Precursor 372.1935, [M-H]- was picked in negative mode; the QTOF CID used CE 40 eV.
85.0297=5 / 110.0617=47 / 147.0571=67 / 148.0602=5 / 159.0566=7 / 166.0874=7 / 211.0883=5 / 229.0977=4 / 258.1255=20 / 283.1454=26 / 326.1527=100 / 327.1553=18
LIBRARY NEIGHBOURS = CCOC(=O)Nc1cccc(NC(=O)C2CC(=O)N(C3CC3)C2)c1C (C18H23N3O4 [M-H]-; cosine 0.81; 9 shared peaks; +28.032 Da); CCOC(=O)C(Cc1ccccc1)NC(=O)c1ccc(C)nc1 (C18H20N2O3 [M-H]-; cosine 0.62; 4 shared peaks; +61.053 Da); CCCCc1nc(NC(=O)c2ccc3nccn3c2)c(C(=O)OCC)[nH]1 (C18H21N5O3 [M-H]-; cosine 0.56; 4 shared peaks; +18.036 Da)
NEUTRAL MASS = 373.2002
CANDIDATE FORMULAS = C15H30F3N3O2S (-0.8 ppm), C20H27N3O4 (+1.7 ppm), C18H32NO5P (-2.8 ppm), C17H31ClF3NO2 (+3.3 ppm); 54 CHNOPSFCl formulas within 10 ppm
FORMULA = C20H27N3O4
GROUPS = amide, carbamate, benzene ring, piperidine
SMILES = CCOC(=O)Nc1cccc(NC(=O)C2CCCN(C(=O)C3CC3)C2)c1C
